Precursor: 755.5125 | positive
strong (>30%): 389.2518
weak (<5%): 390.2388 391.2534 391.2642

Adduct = [2M+Na]+
Neutral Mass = 366.2631
Formula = C19H34N4O3
Precursor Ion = C38H68N8NaO6+
Fragments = 389.2518 C19H34N4NaO3+
Rdbe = 5
Instrument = Bruker timsTOF Pro 2
Collision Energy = 60 eV
Ccs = 263.2
